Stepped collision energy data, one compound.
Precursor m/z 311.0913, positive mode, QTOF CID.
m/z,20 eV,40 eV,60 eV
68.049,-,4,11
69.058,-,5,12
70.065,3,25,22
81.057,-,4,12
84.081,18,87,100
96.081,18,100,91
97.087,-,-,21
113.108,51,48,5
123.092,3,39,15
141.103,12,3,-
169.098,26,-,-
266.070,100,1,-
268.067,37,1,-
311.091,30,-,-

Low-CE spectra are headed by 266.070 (C12H13ClN3O2+); high-CE spectra are headed by 84.081 (C5H10N+).
- How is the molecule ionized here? [M+H]+
- What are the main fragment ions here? 266.070 C12H13ClN3O2+; 141.103 C7H13N2O+; 123.092 C7H11N2+; 113.108 C6H13N2+; 96.081 C6H10N+; 84.081 C5H10N+; 81.057 C5H7N+; 70.065 C4H8N+
- Top-ranked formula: C13H15ClN4O3
- Elucidated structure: NC1CCCCN(Cc2nc(-c3ccc(Cl)o3)no2)C1=O
